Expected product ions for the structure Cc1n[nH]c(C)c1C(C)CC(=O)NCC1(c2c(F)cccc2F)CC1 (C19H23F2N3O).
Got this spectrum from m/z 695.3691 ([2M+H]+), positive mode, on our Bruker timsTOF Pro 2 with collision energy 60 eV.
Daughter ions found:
s over 30%: 123.0923 | m 5 to 30%: 165.1022 [C9H13N2O+],184.0926 [C10H12F2N+] | w up to 5%: 82.0643 [C5H8N+],97.0761 [C5H9N2+],164.1212,182.1275 [C9H16N3O+]
